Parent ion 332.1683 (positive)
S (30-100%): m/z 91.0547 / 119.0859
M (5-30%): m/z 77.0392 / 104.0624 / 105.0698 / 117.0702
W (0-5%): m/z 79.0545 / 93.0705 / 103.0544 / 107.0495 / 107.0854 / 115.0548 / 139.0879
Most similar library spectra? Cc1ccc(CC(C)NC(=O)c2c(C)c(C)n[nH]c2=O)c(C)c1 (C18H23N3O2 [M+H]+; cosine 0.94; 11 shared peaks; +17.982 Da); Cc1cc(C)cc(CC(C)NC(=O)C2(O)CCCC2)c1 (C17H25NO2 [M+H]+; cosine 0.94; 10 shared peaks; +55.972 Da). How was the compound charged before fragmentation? [M+H]+. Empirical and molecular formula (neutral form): C19H25NO2S. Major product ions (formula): 119.0859 C9H11+; 117.0702 C9H9+; 105.0698 C8H9+; 104.0624 C8H8+; 103.0544 C8H7+; 91.0547 C7H7+; 79.0545 C6H7+; 77.0392 C6H5+. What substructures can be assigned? sulfone; secondary amine; benzene ring. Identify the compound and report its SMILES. Cc1ccc(CC(C)NCc2ccc(S(C)(=O)=O)cc2)c(C)c1. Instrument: Bruker timsTOF Pro 2. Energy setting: 60 eV. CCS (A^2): 177.0.
